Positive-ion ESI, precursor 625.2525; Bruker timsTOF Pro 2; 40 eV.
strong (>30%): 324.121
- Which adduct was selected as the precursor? [2M+Na]+
- Which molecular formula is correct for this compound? C17H19NO4
- Major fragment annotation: 324.121 C17H19NNaO4+
- double_bond_equivalents: 9
